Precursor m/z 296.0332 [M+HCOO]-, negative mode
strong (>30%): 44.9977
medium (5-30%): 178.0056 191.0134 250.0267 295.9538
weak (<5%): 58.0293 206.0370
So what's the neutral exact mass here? 251.0349. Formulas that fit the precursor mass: C12H10ClNO3 (+0.3 ppm), C11H10NO4P (+1.0 ppm), C7H13ClF3NOS (-3.4 ppm); 15 CHNOPSFCl formulas within 5 ppm. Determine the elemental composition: C12H10ClNO3. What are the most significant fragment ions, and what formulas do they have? 250.0267 C12H9ClNO3-; 44.9977 CHO2-. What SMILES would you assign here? CCn1cc(C(=O)O)c(=O)c2cc(Cl)ccc21. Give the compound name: 6-chloro-1-ethyl-4-oxo-1,4-dihydroquinoline-3-carboxylic acid. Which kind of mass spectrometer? Orbitrap ID-X. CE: stepped or merged NCE 15/20/60.
